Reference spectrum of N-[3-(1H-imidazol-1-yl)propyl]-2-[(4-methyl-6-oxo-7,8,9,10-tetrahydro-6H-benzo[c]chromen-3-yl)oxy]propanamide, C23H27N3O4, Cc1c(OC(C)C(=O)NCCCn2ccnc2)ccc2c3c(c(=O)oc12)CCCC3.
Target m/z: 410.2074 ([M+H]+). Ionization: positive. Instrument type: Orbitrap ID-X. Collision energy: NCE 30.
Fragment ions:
95.0602 (3), 112.0756 (6), 113.0834 (100), 114.0912 (4), 181.1210 (12), 257.1169 (6), 285.1121 (3), 342.1696 (94), 410.2074 (10)
